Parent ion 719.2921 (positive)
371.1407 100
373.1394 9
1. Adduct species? [2M+Na]+
2. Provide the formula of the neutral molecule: C18H24N2O3S
3. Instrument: Bruker timsTOF Pro 2
4. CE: 60 eV
5. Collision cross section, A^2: 269.3
